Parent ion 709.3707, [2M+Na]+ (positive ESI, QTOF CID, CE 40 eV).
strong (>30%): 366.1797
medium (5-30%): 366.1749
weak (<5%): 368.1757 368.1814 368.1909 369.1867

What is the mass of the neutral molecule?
343.1896
Chemical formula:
C19H25N3O3
Annotated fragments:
366.1797 C19H25N3NaO3+
